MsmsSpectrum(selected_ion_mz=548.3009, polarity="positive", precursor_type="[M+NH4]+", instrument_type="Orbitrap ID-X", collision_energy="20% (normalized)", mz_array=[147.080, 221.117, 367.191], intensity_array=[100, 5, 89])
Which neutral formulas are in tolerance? C23H42ClF3N4O2S (+0.3 ppm), C33H38O6 (+0.4 ppm), C31H40F2O3S (+0.9 ppm), C20H40ClF5N4O4 (+2.4 ppm), C21H33F3N10O3 (-3.5 ppm); 136 CHNOPSFCl formulas within 5 ppm. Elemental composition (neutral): C33H38O6. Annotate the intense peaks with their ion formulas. 367.191 C23H27O4+, 221.117 C13H17O3+, 147.080 C10H11O+. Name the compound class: Glycerolipids / Triradylcglycerols. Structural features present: ester; benzene ring. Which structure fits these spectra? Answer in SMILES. O=C(CCCc1ccccc1)OCC(COC(=O)CCCc1ccccc1)OC(=O)CCCc1ccccc1. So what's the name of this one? Glycerol phenylbutyrate.
